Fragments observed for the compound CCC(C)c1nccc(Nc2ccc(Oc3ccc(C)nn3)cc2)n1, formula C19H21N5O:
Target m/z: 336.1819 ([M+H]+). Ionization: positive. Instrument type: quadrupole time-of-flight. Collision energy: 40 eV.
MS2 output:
large (>30%) at m/z 253.109, 306.135 [C17H16N5O+], 336.182 [C19H22N5O+].
medium (5-30%) at m/z 159.080, 185.072 [C11H9N2O+], 212.082 [C12H10N3O+], 226.098 [C13H12N3O+], 292.119 [C16H14N5O+].
small (<5%) at m/z 143.060 [C9H7N2+], 144.068 [C9H8N2+], 198.103 [C12H12N3+], 213.089 [C12H11N3O+], 225.114, 226.135 [C14H16N3+], 227.141, 236.082, 265.109, 279.111 [C15H13N5O+].
Collision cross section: 194.6
